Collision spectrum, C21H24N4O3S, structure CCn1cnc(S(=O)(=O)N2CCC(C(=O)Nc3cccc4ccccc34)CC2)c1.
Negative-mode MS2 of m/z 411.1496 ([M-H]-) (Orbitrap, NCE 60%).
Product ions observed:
63.9618;0.049 (O2S-),
67.0295;0.029 (C3H3N2-),
77.9649;0.114 (NO2S-),
95.0608;0.104 (C5H7N2-),
142.0654;0.660,
146.0022;0.326,
159.0224;0.216,
174.0332;1.000
